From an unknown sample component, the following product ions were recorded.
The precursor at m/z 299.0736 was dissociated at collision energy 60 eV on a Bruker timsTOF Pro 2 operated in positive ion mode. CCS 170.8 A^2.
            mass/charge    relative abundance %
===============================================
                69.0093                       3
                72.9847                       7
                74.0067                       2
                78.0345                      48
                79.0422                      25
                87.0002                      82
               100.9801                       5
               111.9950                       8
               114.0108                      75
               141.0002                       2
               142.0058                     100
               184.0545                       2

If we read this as [M+H]+, the neutral should be 299.0736 - 1.0073 = 298.0663 Da.
Of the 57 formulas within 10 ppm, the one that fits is C12H15ClN4OS (+2.7 ppm, RDBE 7).
What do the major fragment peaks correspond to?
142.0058 C6H5ClNO+, loss of C6H11N3S
114.0108 C5H5ClN+, loss of C7H11N3OS
111.9950 C5H3ClN+, loss of C7H13N3OS
79.0422 C5H5N+, loss of C7H11ClN3OS
78.0345 C5H4N+, loss of C7H12ClN3OS
Here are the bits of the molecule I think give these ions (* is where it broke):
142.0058 *C(=O)c1cc(Cl)cn1C
114.0108 *c1cc(Cl)cn1C
111.9950 *c1cc(Cl)cn1C
79.0422 *c1cc(*)n(C)c1
What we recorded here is 4-chloro-1-methyl-N-[5-(2-methylpropyl)-1,3,4-thiadiazol-2-yl]-1H-pyrrole-2-carboxamide, with formula C12H15ClN4OS and SMILES CC(C)Cc1nnc(NC(=O)c2cc(Cl)cn2C)s1.
